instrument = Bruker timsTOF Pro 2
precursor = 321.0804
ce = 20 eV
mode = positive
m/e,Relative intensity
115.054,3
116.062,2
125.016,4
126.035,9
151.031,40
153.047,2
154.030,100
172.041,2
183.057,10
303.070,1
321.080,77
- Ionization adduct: [M+H]+
- Assigned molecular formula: C16H14ClFN2O2
- Structural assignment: COc1cnc(C(=O)N2CC(c3ccc(Cl)cc3)C2)c(F)c1
- What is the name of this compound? 2-[3-(4-chlorophenyl)azetidine-1-carbonyl]-3-fluoro-5-methoxypyridine
